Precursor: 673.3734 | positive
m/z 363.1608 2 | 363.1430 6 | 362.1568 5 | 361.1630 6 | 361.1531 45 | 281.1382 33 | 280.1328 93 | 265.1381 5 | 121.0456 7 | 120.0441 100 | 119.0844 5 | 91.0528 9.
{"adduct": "[2M+H]+", "formula": "C21H24N2O2", "smiles": "Cc1ccc(CCC(=O)Nc2ccc(C(=O)NC3CC3)cc2)c(C)c1", "name": "N-cyclopropyl-4-[3-(2,4-dimethylphenyl)propanamido]benzamide", "instrument": "Bruker timsTOF Pro 2", "collision_energy": "60 eV", "ccs": "251.8"}
